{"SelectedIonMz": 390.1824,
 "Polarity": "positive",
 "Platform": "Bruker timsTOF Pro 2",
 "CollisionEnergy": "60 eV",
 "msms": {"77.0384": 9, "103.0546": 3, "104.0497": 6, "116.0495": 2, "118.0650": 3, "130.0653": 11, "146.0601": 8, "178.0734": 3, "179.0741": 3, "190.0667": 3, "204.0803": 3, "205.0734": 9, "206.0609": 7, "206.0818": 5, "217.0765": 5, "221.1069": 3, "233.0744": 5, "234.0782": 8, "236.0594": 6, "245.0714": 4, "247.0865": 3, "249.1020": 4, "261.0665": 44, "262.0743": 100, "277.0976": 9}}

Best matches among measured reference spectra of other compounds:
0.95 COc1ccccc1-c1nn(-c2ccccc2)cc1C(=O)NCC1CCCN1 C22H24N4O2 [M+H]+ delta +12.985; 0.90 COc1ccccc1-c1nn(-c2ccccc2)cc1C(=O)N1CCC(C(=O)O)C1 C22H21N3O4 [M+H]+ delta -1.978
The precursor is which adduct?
[M+H]+
Candidate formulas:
C23H23N3O3 (+3.0 ppm), C23H23F4N (-4.0 ppm), C14H33FN3O2PS2 (+4.0 ppm), C13H21F2N9O3 (+4.1 ppm); 92 CHNOPSFCl formulas within 10 ppm
Empirical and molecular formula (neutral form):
C23H23N3O3
Which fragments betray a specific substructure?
77.0384 = phenyl
Sum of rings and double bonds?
14
Structure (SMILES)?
COc1ccccc1-c1nn(-c2ccccc2)cc1C(=O)N1CC(O)(C2CC2)C1
